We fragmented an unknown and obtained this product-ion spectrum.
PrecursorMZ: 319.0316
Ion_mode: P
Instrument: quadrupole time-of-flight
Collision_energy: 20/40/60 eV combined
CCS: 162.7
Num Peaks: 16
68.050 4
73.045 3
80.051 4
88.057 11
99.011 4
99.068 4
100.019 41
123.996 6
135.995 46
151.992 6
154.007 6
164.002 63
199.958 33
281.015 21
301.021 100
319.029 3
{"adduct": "[M+H]+", "formula": "C12H12ClFN2O3S", "smiles": "C1C(F)CN(S(=O)(=O)c2ccc(C#N)cc2Cl)C1CO"}
